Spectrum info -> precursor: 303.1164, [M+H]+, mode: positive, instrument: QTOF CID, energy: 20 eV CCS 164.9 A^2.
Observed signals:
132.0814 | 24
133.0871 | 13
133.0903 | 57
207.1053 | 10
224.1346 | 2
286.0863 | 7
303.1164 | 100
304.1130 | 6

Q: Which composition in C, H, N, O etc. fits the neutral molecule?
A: C16H18N2O2S
Q: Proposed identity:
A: 2-[(6-methyl-2,3-dihydro-1H-indol-1-yl)methyl]benzene-1-sulfonamide
Q: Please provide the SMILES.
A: Cc1ccc2c(c1)N(Cc1ccccc1S(N)(=O)=O)CC2
